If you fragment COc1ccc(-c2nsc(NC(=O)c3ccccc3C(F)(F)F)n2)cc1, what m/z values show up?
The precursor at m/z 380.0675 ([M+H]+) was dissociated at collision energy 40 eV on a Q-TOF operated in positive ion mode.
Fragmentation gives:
mass/charge: 133.053; 145.026; 173.022; 207.003; 340.056; 360.061
RA: 0.067; 0.153; 1.000; 0.114; 0.041; 0.062
annotation: -; C7H4F3+; -; -; C17H11FN3O2S+; C17H12F2N3O2S+
CCS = 181.9
